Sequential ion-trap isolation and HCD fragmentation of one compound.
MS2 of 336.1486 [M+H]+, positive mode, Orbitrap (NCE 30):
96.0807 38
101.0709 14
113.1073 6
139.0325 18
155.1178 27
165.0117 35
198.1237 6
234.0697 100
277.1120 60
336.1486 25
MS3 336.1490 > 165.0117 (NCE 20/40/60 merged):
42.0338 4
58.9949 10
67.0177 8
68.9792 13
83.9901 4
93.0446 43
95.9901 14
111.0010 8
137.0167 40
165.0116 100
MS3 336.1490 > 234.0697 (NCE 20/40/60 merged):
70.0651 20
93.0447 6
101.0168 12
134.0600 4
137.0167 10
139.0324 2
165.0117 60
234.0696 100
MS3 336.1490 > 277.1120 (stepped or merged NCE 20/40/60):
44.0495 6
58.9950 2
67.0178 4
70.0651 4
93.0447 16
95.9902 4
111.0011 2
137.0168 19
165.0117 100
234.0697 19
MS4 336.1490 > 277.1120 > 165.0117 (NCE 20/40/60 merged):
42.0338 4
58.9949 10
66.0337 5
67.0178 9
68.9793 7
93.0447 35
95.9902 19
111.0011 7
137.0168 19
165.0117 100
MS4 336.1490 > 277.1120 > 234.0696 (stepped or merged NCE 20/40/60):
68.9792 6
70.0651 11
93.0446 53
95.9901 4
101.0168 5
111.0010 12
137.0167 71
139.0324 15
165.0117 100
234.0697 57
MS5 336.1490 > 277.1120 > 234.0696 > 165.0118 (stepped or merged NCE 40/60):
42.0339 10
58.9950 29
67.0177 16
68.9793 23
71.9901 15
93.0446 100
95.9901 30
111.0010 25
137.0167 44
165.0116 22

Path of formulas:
C15H22N5O2S+ -(C8H17N3O)-> C7H5N2OS+
C15H22N5O2S+ -(C4H10N2O)-> C11H12N3OS+
C15H22N5O2S+ -(C2H5NO)-> C13H17N4OS+ -(C6H12N2)-> C7H5N2OS+
C15H22N5O2S+ -(C2H5NO)-> C13H17N4OS+ -(C2H5N)-> C11H12N3OS+ -(C4H7N)-> C7H5N2OS+
Which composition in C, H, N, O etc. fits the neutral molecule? C15H21N5O2S. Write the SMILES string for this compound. N(C)C(=O)CN1CCC(NC(=O)c2sc3nccn3c2C)CC1.
